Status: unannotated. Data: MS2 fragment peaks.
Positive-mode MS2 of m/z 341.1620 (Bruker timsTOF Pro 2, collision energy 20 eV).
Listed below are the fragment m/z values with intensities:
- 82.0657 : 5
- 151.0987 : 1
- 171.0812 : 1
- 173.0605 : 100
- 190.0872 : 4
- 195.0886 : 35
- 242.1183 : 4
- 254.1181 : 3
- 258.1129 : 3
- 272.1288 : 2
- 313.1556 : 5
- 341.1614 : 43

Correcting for [M+H]+, the parent compound comes out at 341.1620 - 1.0073 = 340.1547 Da.
49 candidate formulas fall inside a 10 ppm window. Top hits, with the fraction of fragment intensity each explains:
C11H20N10OS +1.5 ppm, 100%
C18H20N4O3 +3.5 ppm, 100%
C13H21ClN8O +6.0 ppm, 100%
Tie-break: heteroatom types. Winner C18H20N4O3 (+3.5 ppm, RDBE 11); runner-up C11H20N10OS needs more element kinds.
Key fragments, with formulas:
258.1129 C15H16NO3+, loss of C3H5N3
242.1183 C15H16NO2+, loss of C3H5N3O
195.0886 C8H11N4O2+, loss of C10H10O
190.0872 C11H12NO2+, loss of C7H9N3O
173.0605 C11H9O2+, loss of C7H12N4O
82.0657 C5H8N+, loss of C13H13N3O3
Matched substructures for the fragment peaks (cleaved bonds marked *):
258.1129 *C1(O)CCN(C(=O)c2oc3c(C)cccc3c2C)C1
242.1183 *C1(*)CCN(C(=O)c2oc3c(C)cccc3c2C)C1
195.0886 *C(=O)N1CCC(O)(Cn2ccnn2)C1
190.0872 *N(*)C(=O)c1oc2c(C)cccc2c1C
The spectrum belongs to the C18H20N4O3 compound Cc1c(C(=O)N2CCC(O)(Cn3ccnn3)C2)oc2c(C)cccc12.
